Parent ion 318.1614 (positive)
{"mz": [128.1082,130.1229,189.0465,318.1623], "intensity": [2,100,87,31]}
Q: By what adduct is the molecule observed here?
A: [M+H]+
Q: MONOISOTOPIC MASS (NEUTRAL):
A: 317.1540
Q: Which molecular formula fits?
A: C17H20FN3O2
Q: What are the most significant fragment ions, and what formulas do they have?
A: 189.0465 C10H6FN2O+; 130.1229 C7H16NO+
Q: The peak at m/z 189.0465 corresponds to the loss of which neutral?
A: C7H15NO
Q: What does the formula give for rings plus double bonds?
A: 9
Q: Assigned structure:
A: CCN(CC1CCCO1)C(=O)c1c[nH]nc1-c1ccccc1F
Q: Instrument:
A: Bruker timsTOF Pro 2
Q: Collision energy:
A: 20 eV
Q: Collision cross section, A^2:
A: 269.8
